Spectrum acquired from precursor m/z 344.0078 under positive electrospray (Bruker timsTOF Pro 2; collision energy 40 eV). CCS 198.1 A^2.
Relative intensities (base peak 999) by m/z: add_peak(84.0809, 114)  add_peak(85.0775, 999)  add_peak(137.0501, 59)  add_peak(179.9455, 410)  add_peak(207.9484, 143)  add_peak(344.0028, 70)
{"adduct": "[M+H]+", "precursor_ion": "C12H15BrN3O2S+", "fragments": "179.9455 C7H3BrN+, 137.0501 C4H11NO2S+, 85.0775 C4H9N2+, 84.0809 C5H10N+", "formula": "C12H14BrN3O2S", "rdbe": "7", "smiles": "CC1CNCCN1S(=O)(=O)c1cc(Br)cc(C#N)c1"}
